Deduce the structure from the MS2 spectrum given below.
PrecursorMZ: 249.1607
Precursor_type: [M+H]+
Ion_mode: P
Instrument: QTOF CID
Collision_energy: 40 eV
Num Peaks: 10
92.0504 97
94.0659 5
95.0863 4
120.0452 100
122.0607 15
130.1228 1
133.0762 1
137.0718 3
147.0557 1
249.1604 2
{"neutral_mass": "248.1525", "precursor_ion": "C14H21N2O2+", "formula": "C14H20N2O2", "rdbe": "6", "smiles": "Cc1ncccc1C(=O)NCC1CCC(C)(C)O1"}
